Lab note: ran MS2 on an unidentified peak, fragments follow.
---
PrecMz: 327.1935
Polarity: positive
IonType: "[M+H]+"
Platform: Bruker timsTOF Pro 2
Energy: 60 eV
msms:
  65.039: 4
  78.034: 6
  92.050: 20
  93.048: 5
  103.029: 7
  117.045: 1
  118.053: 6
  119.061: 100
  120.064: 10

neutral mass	326.1855
precursor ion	C17H23N6O+
fragments	119.061 C7H7N2+, 118.053 C7H6N2+, 103.029 C6H3N2+, 92.050 C6H6N+, 78.034 C5H4N+, 65.039 C5H5+
formula	C17H22N6O
rdbe	10
groups	secondary amine, nitrile
smiles	Cn1cc(CNCC2CCC(c3nc(C4CC4)n[nH]3)O2)cc1C#N
